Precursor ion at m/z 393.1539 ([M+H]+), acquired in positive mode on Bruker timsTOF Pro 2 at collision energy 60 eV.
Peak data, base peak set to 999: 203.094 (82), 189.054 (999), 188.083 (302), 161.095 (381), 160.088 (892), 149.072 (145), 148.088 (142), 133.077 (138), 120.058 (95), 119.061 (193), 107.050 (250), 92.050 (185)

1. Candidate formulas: C14H25FN6O2S2 (+0.5 ppm), C19H19F3N4O2 (+1.6 ppm), C22H26F2S2 (+5.7 ppm), C14H28ClF2N2O4P (+5.9 ppm); 138 CHNOPSFCl formulas within 10 ppm
2. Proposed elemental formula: C19H19F3N4O2
3. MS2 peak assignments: 189.054 C9H8F3O+
4. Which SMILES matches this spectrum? Cc1nc2c(cc1C(=O)NCc1ccc(OCC(F)(F)F)cc1)c(C)nn2C
5. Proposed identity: 1,3,6-trimethyl-N-{[4-(2,2,2-trifluoroethoxy)phenyl]methyl}-1H-pyrazolo[3,4-b]pyridine-5-carboxamide
